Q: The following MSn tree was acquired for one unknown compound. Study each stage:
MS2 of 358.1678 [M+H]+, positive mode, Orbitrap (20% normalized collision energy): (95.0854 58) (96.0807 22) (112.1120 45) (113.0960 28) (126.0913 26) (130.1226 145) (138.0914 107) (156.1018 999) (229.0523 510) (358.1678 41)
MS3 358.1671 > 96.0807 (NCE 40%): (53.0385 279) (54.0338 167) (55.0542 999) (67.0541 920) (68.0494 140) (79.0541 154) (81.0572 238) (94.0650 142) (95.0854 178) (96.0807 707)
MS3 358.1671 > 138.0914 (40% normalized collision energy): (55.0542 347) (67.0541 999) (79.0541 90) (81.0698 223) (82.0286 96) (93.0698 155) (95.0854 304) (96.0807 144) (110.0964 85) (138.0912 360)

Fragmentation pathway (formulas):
C18H21FN5O2+ -(C12H11FN4O2)-> C6H10N+
C18H21FN5O2+ -(C10H9FN4O)-> C8H12NO+
1. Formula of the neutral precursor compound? C18H20FN5O2
2. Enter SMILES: N#Cc1c(F)cccc1-n1ccc(NC(=O)N2CCC(CCO)CC2)n1
